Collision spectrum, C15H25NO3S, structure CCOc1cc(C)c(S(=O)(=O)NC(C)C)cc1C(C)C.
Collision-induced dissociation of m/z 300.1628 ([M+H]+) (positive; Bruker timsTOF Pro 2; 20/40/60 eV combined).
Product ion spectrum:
77.039  53
79.055  33
91.055  68
93.070  22
105.070  67
121.064  21
121.102  50
131.088  45
149.097  100
177.129  98
193.126  51
241.091  73
